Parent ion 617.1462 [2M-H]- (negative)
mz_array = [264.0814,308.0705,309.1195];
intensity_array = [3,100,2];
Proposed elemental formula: C15H16ClNO4. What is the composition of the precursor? C30H31Cl2N2O8-. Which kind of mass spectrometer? Bruker timsTOF Pro 2. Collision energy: 40 eV. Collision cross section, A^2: 233.8.
